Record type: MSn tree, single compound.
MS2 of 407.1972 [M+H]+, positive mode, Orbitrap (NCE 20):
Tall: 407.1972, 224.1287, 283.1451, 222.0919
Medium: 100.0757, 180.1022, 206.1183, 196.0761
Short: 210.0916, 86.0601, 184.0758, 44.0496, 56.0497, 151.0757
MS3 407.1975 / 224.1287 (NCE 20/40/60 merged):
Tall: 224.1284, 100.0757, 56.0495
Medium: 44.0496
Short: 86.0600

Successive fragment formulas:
C24H27N2O4+, minus C12H9NO gives C12H18NO3+
{"formula": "C24H26N2O4", "class": "Indoles and derivatives / Carbazoles", "smiles": "c1ccc2[nH]c3cccc(OCC(O)CNCCOc4ccccc4OC)c3c2c1", "name": "carvedilol"}
